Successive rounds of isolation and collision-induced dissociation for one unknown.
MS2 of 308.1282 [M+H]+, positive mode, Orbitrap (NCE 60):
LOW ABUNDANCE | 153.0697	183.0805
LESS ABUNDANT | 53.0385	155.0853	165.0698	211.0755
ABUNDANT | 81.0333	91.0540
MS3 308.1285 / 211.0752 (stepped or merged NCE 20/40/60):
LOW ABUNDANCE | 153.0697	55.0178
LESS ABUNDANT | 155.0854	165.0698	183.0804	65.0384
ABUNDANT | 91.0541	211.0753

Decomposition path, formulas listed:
C19H18NO3+, minus C5H7NO gives C14H11O2+
FORMULA: C19H17NO3
SMILES: O=C(NCc1ccco1)c1cccc(OCc2ccccc2)c1
NAME: 3-(benzyloxy)-N-(2-furylmethyl)benzamide
